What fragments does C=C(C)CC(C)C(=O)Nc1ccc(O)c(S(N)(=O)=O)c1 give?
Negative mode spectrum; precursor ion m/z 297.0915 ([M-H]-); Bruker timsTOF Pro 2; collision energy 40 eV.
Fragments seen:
S (30-100%): 186.0106 [C6H6N2O3S-],148.0278
M (5-30%): 297.0907 [C13H17N2O4S-],231.1132,169.9914 [C6H4NO3S-],168.0000 [C6H4N2O2S-],122.0246,106.0290 [C6H4NO-],79.9803 [H2NO2S-]
W (0-5%): 188.1081 [C12H14NO-],175.0512,149.0118,134.0239 [C7H4NO2-],121.0403,107.0366,77.9644 [NO2S-]
CCS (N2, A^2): 177.3
